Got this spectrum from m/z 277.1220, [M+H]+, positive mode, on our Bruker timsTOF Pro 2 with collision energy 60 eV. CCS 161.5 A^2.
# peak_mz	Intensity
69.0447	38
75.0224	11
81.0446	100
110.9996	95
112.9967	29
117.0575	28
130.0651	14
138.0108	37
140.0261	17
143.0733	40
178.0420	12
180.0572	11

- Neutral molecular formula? C14H17ClN4
- Canonical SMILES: Clc1cccc(N2CCC(NCc3ncc[nH]3)C2)c1
